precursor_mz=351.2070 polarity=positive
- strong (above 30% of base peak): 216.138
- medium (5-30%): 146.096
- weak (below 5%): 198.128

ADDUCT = [M+H]+
NEUTRAL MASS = 350.1994
CANDIDATE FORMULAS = C14H28ClFN6O (0.0 ppm), C22H26N2O2 (+0.8 ppm), C15H26N8S (-1.1 ppm), C9H25F3N8O3 (-1.3 ppm), C14H30N4O4S (+2.7 ppm); 17 CHNOPSFCl formulas within 5 ppm
FORMULA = C22H26N2O2
FRAGMENTS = 216.138 C14H18NO+; 146.096 C10H12N+
SMILES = CC(=O)N(c1ccccc1)C1CC(C)N(C(=O)C(C)C)c2ccccc21
INSTRUMENT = Orbitrap ID-X
COLLISION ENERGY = 20% (normalized)
